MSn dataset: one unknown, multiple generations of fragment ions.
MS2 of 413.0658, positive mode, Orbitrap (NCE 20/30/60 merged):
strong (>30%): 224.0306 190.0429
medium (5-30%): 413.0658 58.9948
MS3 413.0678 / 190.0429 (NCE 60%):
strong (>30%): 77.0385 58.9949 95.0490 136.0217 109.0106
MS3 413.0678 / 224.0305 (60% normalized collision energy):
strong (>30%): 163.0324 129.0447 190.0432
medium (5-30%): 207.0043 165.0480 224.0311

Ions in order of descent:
C18H17N6S3+, minus C9H9N3S2 gives C9H8N3S+
C18H17N6S3+, minus C9H7N3S gives C9H10N3S2+
1. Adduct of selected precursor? [M+H]+
2. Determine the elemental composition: C18H16N6S3
3. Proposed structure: Nc1nc(SCc2nnc(Nc3ccccc3)s2)nc2sc3c(c12)CCC3
